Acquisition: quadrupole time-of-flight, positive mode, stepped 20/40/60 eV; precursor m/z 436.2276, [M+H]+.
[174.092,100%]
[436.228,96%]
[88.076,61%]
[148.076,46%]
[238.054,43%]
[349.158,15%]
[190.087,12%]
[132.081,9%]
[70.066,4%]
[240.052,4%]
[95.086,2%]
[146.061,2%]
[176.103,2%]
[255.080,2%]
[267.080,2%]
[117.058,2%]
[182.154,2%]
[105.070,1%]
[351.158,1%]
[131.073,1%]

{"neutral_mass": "435.2192", "candidate_formulas": "C17H28F3N7O3 (-0.6 ppm), C16H32F3N3O7 (+2.5 ppm), C22H33N3O4S (+2.6 ppm), C20H30FN7OS (-3.1 ppm), C18H26F5N7 (+7.7 ppm); 108 CHNOPSFCl formulas within 10 ppm", "formula": "C22H33N3O4S", "neutral_losses": "C4H9NO (morpholine) to 349.158", "rdbe": "8", "name": "1-acetyl-N-{[1-(morpholin-4-yl)cyclohexyl]methyl}-1,2,3,4-tetrahydroquinoline-6-sulfonamide", "smiles": "c12cc(S(=O)(=O)NCC3(N4CCOCC4)CCCCC3)ccc1N(C(C)=O)CCC2"}
